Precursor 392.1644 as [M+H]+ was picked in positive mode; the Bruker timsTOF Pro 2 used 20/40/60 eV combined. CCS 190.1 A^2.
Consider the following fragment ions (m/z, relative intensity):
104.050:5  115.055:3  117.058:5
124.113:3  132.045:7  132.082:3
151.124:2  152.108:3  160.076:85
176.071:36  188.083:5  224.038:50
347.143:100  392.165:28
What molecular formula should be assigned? C19H25N3O4S. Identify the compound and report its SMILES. NC(=O)C1CC2CCCCC2N1S(=O)(=O)c1ccc(N2CCCC2=O)cc1.
